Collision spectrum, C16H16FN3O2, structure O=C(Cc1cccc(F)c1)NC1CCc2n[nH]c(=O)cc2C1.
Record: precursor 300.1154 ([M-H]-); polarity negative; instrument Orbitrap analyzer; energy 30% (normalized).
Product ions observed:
# Mass height
41.998 52
109.046 100
147.056 28
152.052 7
190.062 51
300.117 16
